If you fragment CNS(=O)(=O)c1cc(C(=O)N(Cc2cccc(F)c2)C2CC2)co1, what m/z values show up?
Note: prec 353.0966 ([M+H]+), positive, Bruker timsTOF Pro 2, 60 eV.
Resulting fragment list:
83.013 66
83.030 150
95.013 39
96.045 33
109.046 999
146.053 33
188.002 52
Ion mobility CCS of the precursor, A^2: 183.0
